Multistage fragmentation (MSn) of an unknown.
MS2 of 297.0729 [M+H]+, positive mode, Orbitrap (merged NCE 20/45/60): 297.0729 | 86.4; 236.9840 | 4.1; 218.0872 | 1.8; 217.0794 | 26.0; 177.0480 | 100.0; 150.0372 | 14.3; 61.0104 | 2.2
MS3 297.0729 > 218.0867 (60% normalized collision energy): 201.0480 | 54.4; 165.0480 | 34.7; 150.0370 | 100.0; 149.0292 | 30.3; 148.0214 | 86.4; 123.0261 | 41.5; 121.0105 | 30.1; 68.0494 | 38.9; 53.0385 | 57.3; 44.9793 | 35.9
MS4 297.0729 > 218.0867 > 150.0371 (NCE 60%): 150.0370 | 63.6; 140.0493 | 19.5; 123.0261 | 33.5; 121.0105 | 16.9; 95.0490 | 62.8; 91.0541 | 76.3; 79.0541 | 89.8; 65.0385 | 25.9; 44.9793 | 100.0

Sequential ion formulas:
C13H17N2O2S2+ -(CH3O2S)-> C12H14N2S+ -(C4H6N)-> C8H8NS+
Deduce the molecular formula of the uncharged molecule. C13H16N2O2S2
Proposed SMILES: N1(c2nc3cccc(C)c3s2)CCC(S(C)(=O)=O)C1
